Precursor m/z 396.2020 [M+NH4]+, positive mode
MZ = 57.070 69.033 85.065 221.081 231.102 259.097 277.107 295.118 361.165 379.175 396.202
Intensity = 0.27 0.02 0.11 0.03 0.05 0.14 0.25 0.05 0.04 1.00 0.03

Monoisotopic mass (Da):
378.1679
Formulas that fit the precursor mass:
C15H23N8O2P (0.0 ppm), C20H26O7 (+0.8 ppm), C13H26N6O5S (-1.0 ppm); 46 CHNOPSFCl formulas within 5 ppm
Chemical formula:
C20H26O7
Peak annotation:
379.175 C20H27O7+, 361.165 C20H25O6+, 295.118 C15H19O6+, 277.107 C15H17O5+, 259.097 C15H15O4+, 231.102 C14H15O3+, 85.065 C5H9O+, 57.070 C4H9+
Which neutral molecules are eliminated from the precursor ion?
H3N (ammonia from the adduct) to 379.175
Signature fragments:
57.070 = butyl cation
Q: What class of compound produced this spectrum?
Prenol lipids / Terpene lactones
Compound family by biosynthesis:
Terpenoids > Sesquiterpenoids > Germacrane sesquiterpenoids
Structure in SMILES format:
C=C1C(=O)OC2C1CC(=O)C(C)C(O)(C(=O)C=CC)C2OC(=O)C(C)CC
Instrument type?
Orbitrap ID-X
Collision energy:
NCE 15%
